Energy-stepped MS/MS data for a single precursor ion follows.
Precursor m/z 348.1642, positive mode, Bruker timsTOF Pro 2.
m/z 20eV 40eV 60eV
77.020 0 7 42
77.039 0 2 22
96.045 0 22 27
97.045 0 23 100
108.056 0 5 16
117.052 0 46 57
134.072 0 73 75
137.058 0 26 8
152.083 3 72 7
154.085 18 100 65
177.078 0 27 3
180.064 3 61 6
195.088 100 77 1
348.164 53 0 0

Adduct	[M+H]+
Fragments	195.088 C8H11N4O2+, 180.064 C7H9F3NO+, 154.085 C6H11F3N+, 137.058 C6H8F3+, 117.052 C6H7F2+, 108.056 C5H6N3+, 96.045 C5H6NO+, 77.020 C3H3F2+
Formula	C14H20F3N5O2
Smiles	O=C(NCc1nnc(C2CCCO2)[nH]1)N1CCCC(C(F)(F)F)C1
